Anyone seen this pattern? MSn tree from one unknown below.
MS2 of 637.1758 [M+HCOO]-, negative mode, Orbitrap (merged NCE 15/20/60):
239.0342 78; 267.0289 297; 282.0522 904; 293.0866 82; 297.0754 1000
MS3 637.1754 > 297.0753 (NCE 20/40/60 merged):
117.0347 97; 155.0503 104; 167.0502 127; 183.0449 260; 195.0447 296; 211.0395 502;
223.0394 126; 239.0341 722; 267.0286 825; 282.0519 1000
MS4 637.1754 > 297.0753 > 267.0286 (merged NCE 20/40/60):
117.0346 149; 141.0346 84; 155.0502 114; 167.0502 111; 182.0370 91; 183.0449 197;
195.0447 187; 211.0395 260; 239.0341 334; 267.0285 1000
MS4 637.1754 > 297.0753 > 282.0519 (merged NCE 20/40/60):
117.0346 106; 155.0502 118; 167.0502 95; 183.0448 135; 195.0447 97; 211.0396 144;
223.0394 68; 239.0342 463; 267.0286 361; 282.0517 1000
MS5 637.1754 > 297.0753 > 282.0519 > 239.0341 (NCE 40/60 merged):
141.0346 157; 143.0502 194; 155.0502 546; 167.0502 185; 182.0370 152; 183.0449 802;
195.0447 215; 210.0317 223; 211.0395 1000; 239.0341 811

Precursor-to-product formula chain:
C29H33O16- -(C12H20O11)-> C17H13O5- -(C2H6)-> C15H7O5-
C29H33O16- -(C12H20O11)-> C17H13O5- -(CH3)-> C16H10O5- -(C2H3O)-> C14H7O4-
{"formula": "C28H32O14", "np_class": "Shikimates and Phenylpropanoids / Isoflavonoids", "smiles": "COc1ccc(-c2coc3c(OC)c(OC4OC(COC5OCC(O)(CO)C5O)C(O)C(O)C4O)ccc3c2=O)cc1"}
